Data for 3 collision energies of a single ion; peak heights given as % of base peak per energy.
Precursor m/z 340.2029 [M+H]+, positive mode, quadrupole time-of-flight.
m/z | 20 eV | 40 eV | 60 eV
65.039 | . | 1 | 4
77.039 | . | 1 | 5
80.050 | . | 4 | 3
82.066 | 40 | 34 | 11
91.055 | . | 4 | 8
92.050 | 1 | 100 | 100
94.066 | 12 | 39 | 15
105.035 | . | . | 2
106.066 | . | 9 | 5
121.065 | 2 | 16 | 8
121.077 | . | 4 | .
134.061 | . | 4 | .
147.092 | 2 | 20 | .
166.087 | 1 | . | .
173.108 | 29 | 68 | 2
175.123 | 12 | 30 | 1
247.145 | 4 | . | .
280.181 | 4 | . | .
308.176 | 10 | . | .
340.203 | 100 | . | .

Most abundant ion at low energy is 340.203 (C20H26N3O2+); at high energy it is 92.050 (C6H6N+).
Annotate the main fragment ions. 308.176 C19H22N3O+; 175.123 C11H15N2+; 173.108 C11H13N2+; 147.092 C9H11N2+; 121.065 C8H9O+; 94.066 C6H8N+; 92.050 C6H6N+; 82.066 C5H8N+. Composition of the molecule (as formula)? C20H25N3O2. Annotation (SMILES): C(c1cccnc1)N1CCC(NC(=O)C(OC)c2ccccc2)CC1.
